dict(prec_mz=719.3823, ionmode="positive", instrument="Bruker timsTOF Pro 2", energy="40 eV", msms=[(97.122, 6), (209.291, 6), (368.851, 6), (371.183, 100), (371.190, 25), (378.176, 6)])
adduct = [2M+Na]+
formula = C21H24N4O
precursor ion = C42H48N8NaO2+
fragments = 371.183 C21H24N4NaO+
